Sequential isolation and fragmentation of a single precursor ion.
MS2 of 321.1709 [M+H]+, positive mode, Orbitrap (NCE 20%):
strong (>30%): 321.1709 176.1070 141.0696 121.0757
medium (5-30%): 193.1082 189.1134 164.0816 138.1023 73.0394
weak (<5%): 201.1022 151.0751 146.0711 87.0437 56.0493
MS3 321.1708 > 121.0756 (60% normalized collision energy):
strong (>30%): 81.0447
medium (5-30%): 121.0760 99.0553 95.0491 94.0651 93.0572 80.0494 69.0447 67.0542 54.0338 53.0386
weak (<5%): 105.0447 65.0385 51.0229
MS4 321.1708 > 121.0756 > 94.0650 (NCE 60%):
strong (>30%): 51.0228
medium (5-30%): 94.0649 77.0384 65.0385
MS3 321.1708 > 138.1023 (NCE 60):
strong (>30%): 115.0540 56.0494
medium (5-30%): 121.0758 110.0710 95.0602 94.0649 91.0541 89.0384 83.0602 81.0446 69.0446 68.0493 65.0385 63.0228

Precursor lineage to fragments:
C19H21N4O+ -(C12H12N2O)-> C7H9N2+ -(CHN)-> C6H8N+
C19H21N4O+ -(C12H9NO)-> C7H12N3+
Which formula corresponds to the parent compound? C19H20N4O
Compound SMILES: O=C(NCc1cccc2ccccc12)NC1CCn2nccc2C1
